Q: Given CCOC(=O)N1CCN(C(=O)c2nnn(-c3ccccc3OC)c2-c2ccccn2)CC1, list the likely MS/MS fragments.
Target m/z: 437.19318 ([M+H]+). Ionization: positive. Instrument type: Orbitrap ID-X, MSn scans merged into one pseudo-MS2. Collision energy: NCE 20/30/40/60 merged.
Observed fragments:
Ion at 437.19254, int. 10 C22H25N6O4+
Ion at 253.09693, int. 10
Ion at 251.08127, int. 87
Ion at 238.07350, int. 19
Ion at 236.05791, int. 100
Ion at 223.08657, int. 10
Ion at 210.07869, int. 9
Ion at 208.06299, int. 39
Ion at 180.06805, int. 83
Ion at 179.06023, int. 100
Ion at 170.05992, int. 15
Ion at 153.05705, int. 11
Ion at 152.04926, int. 15
Ion at 125.03840, int. 10
Ion at 104.04928, int. 24
Ion at 51.02286, int. 8 C4H3+
